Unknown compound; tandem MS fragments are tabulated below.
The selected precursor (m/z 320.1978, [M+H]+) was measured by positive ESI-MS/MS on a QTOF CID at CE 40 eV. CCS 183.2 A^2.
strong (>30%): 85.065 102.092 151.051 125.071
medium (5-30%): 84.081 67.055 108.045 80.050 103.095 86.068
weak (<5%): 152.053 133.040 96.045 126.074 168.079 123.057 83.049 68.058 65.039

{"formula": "C17H25N3O3", "smiles": "O=C(NCc1ccnc(OC2CCCC2)c1)NCC1CCCO1"}
